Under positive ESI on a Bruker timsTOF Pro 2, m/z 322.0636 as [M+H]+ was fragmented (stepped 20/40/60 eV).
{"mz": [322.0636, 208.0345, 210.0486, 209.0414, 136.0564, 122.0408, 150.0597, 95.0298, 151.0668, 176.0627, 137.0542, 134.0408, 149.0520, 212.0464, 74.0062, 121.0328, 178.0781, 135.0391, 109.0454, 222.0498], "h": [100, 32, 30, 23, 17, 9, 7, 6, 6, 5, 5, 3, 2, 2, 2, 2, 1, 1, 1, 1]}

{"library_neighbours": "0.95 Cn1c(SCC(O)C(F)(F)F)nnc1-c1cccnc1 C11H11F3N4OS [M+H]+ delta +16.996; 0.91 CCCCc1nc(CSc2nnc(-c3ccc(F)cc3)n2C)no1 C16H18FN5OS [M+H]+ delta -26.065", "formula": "C12H11F4N3OS", "smiles": "Cn1c(SCC(O)C(F)(F)F)nnc1-c1ccc(F)cc1"}
